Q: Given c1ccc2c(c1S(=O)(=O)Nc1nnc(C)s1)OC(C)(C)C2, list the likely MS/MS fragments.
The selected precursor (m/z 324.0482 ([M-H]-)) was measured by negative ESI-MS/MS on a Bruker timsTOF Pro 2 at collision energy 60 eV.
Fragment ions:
89.0400   26 | 91.0189   13 | 103.9685   25 | 132.0333   6 | 147.0819   57 | 162.0688   17 | 235.0179   20 | 251.0488   100
Collision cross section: 170.2
